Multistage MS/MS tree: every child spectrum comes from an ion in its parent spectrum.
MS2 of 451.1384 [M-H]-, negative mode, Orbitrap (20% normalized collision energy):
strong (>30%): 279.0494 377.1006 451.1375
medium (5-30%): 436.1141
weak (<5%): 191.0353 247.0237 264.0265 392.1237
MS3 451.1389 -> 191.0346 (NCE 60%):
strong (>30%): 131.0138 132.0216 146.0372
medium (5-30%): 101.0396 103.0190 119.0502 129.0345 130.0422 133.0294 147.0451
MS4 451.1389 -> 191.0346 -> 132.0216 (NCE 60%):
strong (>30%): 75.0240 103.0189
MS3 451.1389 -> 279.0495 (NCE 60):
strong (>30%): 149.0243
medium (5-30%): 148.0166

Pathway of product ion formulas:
C25H23O8- -(C15H16O4)-> C10H7O4- -(C2H3O2)-> C8H4O2-
C25H23O8- -(C12H12O)-> C13H11O7-
formula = C25H24O8
smiles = COC(=O)C1(Cc2ccc3c(c2)C=CC(C)(C)O3)OC(=O)C(OC)=C1c1ccc(O)c(O)c1
